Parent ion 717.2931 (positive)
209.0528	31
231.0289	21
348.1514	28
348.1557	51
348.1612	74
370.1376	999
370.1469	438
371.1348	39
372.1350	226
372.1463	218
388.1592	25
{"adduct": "[2M+Na]+", "neutral_mass": "347.1513", "formula": "C17H22ClN5O", "rdbe": "9", "smiles": "CCCn1c(C)nnc1CN1CCNC(=O)C1c1ccccc1Cl", "instrument": "Bruker timsTOF Pro 2", "collision_energy": "40 eV", "ccs": "260.5"}
